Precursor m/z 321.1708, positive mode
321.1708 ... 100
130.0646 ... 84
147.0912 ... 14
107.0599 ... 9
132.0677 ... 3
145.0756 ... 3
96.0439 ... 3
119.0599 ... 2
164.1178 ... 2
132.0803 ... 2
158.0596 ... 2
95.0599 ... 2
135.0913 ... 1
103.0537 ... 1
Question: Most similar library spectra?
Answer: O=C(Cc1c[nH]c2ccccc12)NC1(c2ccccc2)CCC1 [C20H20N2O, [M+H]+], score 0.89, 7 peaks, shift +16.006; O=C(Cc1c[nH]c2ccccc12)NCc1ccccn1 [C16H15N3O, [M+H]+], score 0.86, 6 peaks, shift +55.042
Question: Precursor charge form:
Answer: [M+H]+
Question: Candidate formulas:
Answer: C15H25FO6 (0.0 ppm), C11H21F5N4O (-0.1 ppm), C19H20N4O (-0.6 ppm), C18H24O5 (+3.6 ppm); 15 CHNOPSFCl formulas within 5 ppm
Question: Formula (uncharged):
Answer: C19H20N4O
Question: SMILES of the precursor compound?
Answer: O=C(Cn1ccc2ccccc21)NC1CCN(c2ccccn2)C1
Question: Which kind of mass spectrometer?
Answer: Orbitrap ID-X
Question: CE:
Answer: stepped or merged NCE 20/45/60
